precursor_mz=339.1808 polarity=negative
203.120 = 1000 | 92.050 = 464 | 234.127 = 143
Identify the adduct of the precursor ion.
[M-H]-
Exact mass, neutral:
340.1899
Top-ranked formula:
C19H24N4O2
Precursor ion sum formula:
C19H23N4O2-
Write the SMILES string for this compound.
CCCc1[nH]ncc1C(=O)N1CCCC(C(=O)Nc2ccccc2)C1
Identify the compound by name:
N-phenyl-1-(5-propyl-1H-pyrazole-4-carbonyl)piperidine-3-carboxamide
Instrument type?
Bruker timsTOF Pro 2
Energy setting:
40 eV
CCS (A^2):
196.1
